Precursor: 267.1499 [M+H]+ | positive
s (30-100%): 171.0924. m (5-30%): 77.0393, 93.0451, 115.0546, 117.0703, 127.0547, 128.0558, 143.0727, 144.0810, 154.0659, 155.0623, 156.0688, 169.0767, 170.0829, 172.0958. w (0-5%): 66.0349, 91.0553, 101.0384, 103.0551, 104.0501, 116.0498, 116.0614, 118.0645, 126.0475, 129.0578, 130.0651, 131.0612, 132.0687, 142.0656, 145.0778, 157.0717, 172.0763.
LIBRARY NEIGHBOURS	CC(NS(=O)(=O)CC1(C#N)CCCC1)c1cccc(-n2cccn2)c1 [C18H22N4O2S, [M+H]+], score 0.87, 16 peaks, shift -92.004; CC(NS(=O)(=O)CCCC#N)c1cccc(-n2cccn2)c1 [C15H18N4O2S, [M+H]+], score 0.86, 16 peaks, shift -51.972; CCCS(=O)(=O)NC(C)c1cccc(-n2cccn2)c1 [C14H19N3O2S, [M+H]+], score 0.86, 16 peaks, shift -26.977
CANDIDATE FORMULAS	C14H19FN2O2 (-1.6 ppm), C17H18N2O (+2.7 ppm), C7H19FN8S (-4.2 ppm); 14 CHNOPSFCl formulas within 10 ppm
FORMULA	C17H18N2O
PRECURSOR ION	C17H19N2O+
SMILES	CC1CC(C(=O)Nc2ccncc2-c2ccccc2)C1
INSTRUMENT	Bruker timsTOF Pro 2
COLLISION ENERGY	60 eV
CCS	166.8
